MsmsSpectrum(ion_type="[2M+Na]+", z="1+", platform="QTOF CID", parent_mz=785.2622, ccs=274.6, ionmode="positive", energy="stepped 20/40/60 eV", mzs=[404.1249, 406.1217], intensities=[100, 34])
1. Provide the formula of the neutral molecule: C20H20ClN5O
2. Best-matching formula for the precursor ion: C40H40Cl2N10NaO2+
